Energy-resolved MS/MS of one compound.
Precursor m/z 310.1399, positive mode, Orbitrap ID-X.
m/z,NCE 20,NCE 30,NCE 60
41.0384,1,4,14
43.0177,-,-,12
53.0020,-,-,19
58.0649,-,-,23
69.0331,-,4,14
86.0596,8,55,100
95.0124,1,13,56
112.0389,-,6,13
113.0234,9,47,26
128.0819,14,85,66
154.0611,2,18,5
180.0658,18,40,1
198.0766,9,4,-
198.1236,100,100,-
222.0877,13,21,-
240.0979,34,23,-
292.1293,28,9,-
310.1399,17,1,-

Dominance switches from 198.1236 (C9H16N3O2+) to 86.0596 (C4H8NO+) across the collision energy range.
- Name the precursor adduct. [M+H]+
- Formula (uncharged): C14H19N3O5
- Structure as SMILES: CC(C)c1nc(C2CN(C(=O)C3(C(=O)O)CC3)CCO2)no1
